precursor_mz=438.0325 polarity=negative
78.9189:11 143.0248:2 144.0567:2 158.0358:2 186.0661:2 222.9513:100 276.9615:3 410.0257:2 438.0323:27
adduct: [M-H]-
formula: C18H14BrN7O2
fragments: 222.9513 C8H4BrN2O-; 78.9189 Br-
rdbe: 15
smiles: c1(Br)ccc2ncn(CCC(=O)Nc3cccc(-n4cnnn4)c3)c(=O)c2c1
instrument: Bruker timsTOF Pro 2
collision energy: 20/40/60 eV combined
ccs: 197.7
